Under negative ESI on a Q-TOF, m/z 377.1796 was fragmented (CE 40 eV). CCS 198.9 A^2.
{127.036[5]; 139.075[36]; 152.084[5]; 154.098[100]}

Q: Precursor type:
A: [M-H]-
Q: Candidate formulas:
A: C19H24F2N4O2 (+0.4 ppm), C22H31FS2 (+4.6 ppm), C13H27ClN8O3 (-6.8 ppm); 71 CHNOPSFCl formulas within 10 ppm
Q: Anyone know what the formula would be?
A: C19H24F2N4O2
Q: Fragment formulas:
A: 154.098 C7H12N3O-; 127.036 C7H5F2-
Q: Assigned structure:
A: COCCc1cc(NC(=O)N2CCCC(c3cc(F)ccc3F)C2)n(C)n1
